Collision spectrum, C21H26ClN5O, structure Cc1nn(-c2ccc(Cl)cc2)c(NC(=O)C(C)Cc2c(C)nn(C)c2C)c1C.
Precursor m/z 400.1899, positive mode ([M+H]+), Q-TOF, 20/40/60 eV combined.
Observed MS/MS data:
strong (>30%): 123.0923 [C7H11N2+] 222.0801 [C11H13ClN3+] 400.1917 [C21H27ClN5O+]
weak (<5%): 145.0777 146.0846 [C9H10N2+] 151.1235 [C9H15N2+] 164.0272
